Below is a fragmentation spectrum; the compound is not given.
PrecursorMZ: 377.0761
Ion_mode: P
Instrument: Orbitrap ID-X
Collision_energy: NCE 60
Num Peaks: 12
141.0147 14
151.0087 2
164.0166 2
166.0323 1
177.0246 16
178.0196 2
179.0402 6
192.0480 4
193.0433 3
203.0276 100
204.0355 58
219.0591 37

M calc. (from [M+H]+): 377.0761 - 1.0073 = 376.0688 Da
Formula: C18H14F2N2O3S, -1.3 ppm, RDBE 12 (one of 88 candidates at 5 ppm).
Working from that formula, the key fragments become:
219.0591 C11H11N2OS+, loss of C7H4F2O2
204.0355 C10H8N2OS+, loss of C8H7F2O2
203.0276 C10H7N2OS+, loss of C8H8F2O2
192.0480 C10H10NOS+, loss of C8H5F2NO2
141.0147 C7H3F2O+, loss of C11H12N2O2S
Verdict: c12nc(N3CC(OC(=O)c4c(F)cccc4F)C3)sc1cccc2OC (formula C18H14F2N2O3S).
